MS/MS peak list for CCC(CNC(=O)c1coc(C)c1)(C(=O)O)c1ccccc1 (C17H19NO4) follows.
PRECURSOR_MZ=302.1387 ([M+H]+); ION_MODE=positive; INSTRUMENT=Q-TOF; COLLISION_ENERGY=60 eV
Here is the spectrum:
+++ 30-100%: 109.0290 [C6H5O2+] | ++ 5-30%: 81.0344 [C5H5O+], 91.0550 [C7H7+], 116.0624 [C9H8+] | + 0-5%: 129.0700 [C10H9+], 131.0853 [C10H11+]
Collision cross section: 166.2
